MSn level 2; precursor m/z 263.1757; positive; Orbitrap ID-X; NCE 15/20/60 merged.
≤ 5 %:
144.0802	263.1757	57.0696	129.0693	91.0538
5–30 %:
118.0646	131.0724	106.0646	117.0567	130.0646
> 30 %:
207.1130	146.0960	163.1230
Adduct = [M+H]+
Neutral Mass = 262.1681
Precursor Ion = C15H23N2O2+
Neutral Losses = C4H8 (butene) to 207.1130; C5H8O2 (C5H8O2 (Boc group as isobutene + CO2)) to 163.1230
Diagnostic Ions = 57.0696 = butyl cation
Formula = C15H22N2O2
Smiles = CC(C)(C)OC(=O)NCC1CNc2ccccc2C1
